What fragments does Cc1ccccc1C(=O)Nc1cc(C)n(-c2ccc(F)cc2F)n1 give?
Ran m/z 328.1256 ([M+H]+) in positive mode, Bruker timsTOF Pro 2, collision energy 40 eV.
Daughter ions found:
91.0547[64], 116.0499[9], 119.0497[95], 152.0311[6], 153.0390[4], 154.0468[9], 154.0654[3], 166.0468[6], 167.0443[3], 173.0521[3], 178.0341[19], 181.0765[2], 182.0840[3], 193.0575[5], 236.0633[6], 283.1050[2], 310.1154[100]
Ion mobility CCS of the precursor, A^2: 178.4
